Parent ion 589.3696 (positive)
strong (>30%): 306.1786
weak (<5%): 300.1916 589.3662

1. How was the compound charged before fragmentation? [2M+Na]+
2. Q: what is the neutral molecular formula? C14H25N3O3
3. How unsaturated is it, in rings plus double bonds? 4
4. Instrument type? Bruker timsTOF Pro 2
5. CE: 20 eV
6. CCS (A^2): 226.8
